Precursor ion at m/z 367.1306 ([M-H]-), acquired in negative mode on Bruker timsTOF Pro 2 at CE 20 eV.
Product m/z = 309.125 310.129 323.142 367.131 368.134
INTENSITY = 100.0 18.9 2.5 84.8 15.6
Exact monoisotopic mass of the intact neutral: 368.1372
Candidate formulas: C14H25ClF4O4 (+0.3 ppm), C13H26ClN4O4P (-0.4 ppm), C26H18F2 (+0.6 ppm), C20H20N2O5 (+1.8 ppm); 101 CHNOPSFCl formulas within 10 ppm
Neutral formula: C20H20N2O5
Deduce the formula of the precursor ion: C20H19N2O5-
Exercise: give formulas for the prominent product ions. 309.125 C18H17N2O3-
Molecular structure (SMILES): O=C(O)COc1cccc(C(=O)N2CCNC(=O)CC2c2ccccc2)c1
Proper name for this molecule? 2-[3-(5-oxo-7-phenyl-1,4-diazepane-1-carbonyl)phenoxy]acetic acid
